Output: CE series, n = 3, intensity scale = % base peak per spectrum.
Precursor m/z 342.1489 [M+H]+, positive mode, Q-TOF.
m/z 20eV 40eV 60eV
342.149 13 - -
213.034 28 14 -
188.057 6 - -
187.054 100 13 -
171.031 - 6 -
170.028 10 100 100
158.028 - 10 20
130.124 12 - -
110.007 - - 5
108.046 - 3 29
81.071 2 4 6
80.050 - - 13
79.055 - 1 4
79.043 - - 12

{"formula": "C15H23N3O4S", "smiles": "C(=O)(NCc1ncccc1S(C)(=O)=O)NCC1(COC)CCC1"}
